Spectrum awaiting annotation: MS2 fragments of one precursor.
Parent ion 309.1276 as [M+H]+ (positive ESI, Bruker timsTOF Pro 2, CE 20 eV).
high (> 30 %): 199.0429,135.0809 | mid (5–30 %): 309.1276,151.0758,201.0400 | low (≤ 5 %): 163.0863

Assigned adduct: [M+H]+. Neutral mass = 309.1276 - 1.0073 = 308.1203 Da.
Formula: C15H20N2O3S, +2.8 ppm, RDBE 7 (one of 41 candidates at 10 ppm).
The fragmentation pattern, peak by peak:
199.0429 C9H11O3S+, loss of C6H10N2
135.0809 C9H11O+, loss of C6H10N2O2S
Cleaved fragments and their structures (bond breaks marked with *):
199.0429 *S(=O)(=O)c1cc(C)c(OC)cc1C
135.0809 *c1cc(C)c(OC)cc1C
Structure: c1(C)cc(OC)c(C)cc1S(=O)(=O)n1cc(C)nc1CC (C15H20N2O3S).
